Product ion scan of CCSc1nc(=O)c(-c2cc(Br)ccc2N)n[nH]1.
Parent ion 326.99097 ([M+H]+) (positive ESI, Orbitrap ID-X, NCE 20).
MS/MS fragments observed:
88.02138=3.9
118.05247=4.7
131.02725=2.0
196.97060=2.8
222.95004=6.4
224.96556=2.1
239.97643=6.6
248.07227=27.5 C11H12N4OS+
264.97144=2.1 C9H6BrN4O+
308.98001=2.4 C11H10BrN4S+
326.99051=100.0 C11H12BrN4OS+
